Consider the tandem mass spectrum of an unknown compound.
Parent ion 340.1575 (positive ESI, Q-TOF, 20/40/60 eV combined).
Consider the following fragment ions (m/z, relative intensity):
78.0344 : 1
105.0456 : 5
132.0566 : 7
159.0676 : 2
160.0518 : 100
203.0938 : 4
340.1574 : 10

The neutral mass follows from [M+H]+ as 340.1575 - 1.0073 = 339.1502 Da.
43 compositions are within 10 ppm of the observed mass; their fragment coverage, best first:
C15H19F2N5O2 -1.3 ppm, 100%
C18H18FN5O +2.0 ppm, 100%
C16H23FN3O2P -2.9 ppm, 100%
C17H23ClFN3O -3.4 ppm, 100%
C13H21N7O2S +7.3 ppm, 100%
Tied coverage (C18H18FN5O / C15H19F2N5O2). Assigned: C18H18FN5O | +2.0 ppm | RDBE 12
Proposed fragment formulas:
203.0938 C10H11N4O+, loss of C8H8FN
160.0518 C8H6N3O+, loss of C10H13FN2
Result: 2-(3-fluorophenyl)-1-{5-methylpyrazolo[1,5-a]pyrimidine-3-carbonyl}piperazine | C18H18FN5O | Cc1ccn2ncc(C(=O)N3CCNCC3c3cccc(F)c3)c2n1
